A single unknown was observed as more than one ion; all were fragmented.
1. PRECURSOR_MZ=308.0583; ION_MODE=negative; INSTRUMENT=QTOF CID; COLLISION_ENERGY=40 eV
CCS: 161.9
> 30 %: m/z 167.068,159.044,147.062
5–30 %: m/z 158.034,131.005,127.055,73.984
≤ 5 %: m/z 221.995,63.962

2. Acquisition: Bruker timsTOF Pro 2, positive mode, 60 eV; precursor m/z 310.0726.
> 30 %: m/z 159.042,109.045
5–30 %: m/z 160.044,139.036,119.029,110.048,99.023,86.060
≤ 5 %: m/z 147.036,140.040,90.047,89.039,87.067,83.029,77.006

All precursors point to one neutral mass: 309.0656 from 308.0583 as [M-H]-, 309.0653 from 310.0726 as [M+H]+.
What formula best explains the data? C12H14F3NO3S. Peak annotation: from the [M+H]+ precursor, 159.042 C8H6F3+; 139.036 C8H5F2+; 119.029 C8H4F+; 109.045 C7H6F+; 86.060 C4H8NO+. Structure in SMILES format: CNC(=O)C(C)S(=O)(=O)Cc1cccc(C(F)(F)F)c1. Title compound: N-methyl-2-{[3-(trifluoromethyl)phenyl]methanesulfonyl}propanamide.
